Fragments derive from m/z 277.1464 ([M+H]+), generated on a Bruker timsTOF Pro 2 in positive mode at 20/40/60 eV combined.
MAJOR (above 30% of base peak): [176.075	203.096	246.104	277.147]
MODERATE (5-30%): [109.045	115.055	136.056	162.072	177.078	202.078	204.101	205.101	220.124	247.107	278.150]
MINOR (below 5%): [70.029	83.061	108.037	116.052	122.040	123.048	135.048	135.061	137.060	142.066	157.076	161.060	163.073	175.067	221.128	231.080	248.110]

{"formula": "C14H17FN4O", "smiles": "CNC(=O)NC(C)c1ccc(-n2ccnc2C)c(F)c1", "name": "1-{1-[3-fluoro-4-(2-methyl-1H-imidazol-1-yl)phenyl]ethyl}-3-methylurea"}
